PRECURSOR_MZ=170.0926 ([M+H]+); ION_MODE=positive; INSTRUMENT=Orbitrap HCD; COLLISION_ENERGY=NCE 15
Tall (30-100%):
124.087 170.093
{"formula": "C7H11N3O2", "smiles": "CC(C)C(C(=O)O)c1ncn[nH]1"}
